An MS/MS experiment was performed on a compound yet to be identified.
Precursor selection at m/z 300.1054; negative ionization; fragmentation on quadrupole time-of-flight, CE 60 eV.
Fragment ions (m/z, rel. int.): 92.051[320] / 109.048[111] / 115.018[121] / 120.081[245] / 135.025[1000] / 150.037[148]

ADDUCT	[M-H]-
FORMULA	C17H16FNO3
SMILES	O=C(O)CCc1ccc(NC(=O)Cc2ccc(F)cc2)cc1
